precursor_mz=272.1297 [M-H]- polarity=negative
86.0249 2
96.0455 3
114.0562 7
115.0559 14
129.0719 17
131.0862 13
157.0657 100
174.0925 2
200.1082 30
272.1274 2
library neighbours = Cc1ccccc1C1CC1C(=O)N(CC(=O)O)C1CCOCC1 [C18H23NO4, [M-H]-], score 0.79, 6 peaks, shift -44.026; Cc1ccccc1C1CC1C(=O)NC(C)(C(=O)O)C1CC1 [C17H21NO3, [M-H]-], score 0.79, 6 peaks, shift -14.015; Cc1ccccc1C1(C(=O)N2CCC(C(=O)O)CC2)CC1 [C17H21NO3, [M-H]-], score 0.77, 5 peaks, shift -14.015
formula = C16H19NO3
precursor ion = C16H18NO3-
fragments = 200.1082 C13H14NO-, 157.0657 C11H9O-, 129.0719 C10H9-
smiles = Cc1ccccc1C1CC1C(=O)NC1(C(=O)O)CCC1
instrument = Bruker timsTOF Pro 2
collision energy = 40 eV
ccs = 173.5
